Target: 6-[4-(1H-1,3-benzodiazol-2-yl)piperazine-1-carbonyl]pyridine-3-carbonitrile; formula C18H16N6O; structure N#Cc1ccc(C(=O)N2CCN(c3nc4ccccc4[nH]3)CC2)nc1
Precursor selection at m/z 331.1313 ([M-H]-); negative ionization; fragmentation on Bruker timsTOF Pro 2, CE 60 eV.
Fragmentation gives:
- s (>30%): 117.046 / 132.057 / 158.073
- m (5-30%): 131.061 / 142.043 / 156.057
CCS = 179.9
